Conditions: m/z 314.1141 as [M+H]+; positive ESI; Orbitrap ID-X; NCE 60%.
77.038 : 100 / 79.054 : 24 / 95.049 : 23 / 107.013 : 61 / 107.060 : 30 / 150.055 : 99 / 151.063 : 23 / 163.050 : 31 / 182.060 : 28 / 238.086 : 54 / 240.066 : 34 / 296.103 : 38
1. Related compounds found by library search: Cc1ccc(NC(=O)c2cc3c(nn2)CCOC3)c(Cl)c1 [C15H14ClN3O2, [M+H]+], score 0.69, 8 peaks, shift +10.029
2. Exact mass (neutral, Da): 313.1063
3. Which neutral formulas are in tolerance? C10H21Cl2N5O2 (-1.3 ppm), C16H15N3O4 (+1.8 ppm), C13H16FN3O5 (-1.8 ppm), C17H11N7 (-2.5 ppm), C15H20ClNO4 (-4.0 ppm); 21 CHNOPSFCl formulas within 5 ppm
4. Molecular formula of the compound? C16H15N3O4
5. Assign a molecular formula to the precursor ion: C16H16N3O4+
6. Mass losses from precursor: H2O (water) to 296.103
7. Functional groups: amide, benzene ring
8. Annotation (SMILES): c12cc(NC(=O)c3cc4c(nn3)CCOC4)ccc1OCCO2
9. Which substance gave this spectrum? N-(2,3-dihydro-1,4-benzodioxin-6-yl)-5H,7H,8H-pyrano[4,3-c]pyridazine-3-carboxamide
